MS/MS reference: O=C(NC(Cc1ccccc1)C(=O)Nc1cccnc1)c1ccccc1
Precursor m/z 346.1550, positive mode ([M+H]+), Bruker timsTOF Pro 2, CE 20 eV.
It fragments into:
#m/z	Relative (%)	Annotation
346.1551	24	C21H20N3O2+
252.1027	13	C16H14NO2+
224.1076	100	C15H14NO+
105.0338	47	C7H5O+
95.0604	67	C5H7N2+
Collision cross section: 190.1
